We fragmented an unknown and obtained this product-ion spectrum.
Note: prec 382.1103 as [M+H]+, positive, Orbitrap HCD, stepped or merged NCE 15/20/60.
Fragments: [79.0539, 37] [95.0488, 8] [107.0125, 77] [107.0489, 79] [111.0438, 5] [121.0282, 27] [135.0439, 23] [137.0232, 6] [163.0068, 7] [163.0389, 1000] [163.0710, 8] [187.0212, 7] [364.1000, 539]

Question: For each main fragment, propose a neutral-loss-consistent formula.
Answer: 364.1000 C21H18NO3S+, 163.0389 C9H7O3+, 107.0489 C7H7O+
Question: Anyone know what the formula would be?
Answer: C21H19NO4S
Question: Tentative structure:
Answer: c1(C(=O)NCC(O)c2ccc(-c3cccs3)cc2)cccc2c1OCCO2
